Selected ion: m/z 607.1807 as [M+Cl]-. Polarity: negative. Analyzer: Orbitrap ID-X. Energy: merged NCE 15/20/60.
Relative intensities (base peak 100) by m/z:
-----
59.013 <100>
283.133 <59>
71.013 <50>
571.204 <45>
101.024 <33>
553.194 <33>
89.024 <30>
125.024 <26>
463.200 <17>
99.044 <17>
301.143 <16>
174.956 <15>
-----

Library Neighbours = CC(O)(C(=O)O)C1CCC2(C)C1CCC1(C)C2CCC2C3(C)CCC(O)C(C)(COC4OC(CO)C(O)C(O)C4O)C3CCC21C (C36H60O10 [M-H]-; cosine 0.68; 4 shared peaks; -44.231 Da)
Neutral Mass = 572.2105
Candidate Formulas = C26H36O14 (+1.4 ppm), C33H30F2N2O5 (-1.7 ppm), C20H38ClFN8O4S2 (-3.0 ppm), C36H29F5O (-4.5 ppm), C26H43Cl2FO6S (-5.0 ppm); 313 CHNOPSFCl formulas within 5 ppm
Formula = C26H36O14
Class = Lipids and lipid-like molecules / Prenol lipids
Np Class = Terpenoids / Triterpenoids
Smiles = OC1C(CO)OC(OC2C=C(C)C3CC4OC(=O)C(O)C5(O)C(=C)C(O)C6(O)OCC45C6C3(C)C2O)C(O)C1O
Name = Eurycomanol 2-O-
Reported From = Eurycoma longifolia
